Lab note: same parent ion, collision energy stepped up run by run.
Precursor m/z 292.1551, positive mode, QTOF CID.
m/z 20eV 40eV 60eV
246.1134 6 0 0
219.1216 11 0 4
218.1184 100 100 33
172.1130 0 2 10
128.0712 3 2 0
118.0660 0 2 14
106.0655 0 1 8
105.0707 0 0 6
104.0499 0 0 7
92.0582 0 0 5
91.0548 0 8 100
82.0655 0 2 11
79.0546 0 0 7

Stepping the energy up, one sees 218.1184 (C13H16NO2+) lose its lead to 91.0548 (C7H7+).
Adduct: [M+H]+
Formula: C16H21NO4
Smiles: CCOC(C(=O)N1CCC(C(=O)O)CC1)c1ccccc1
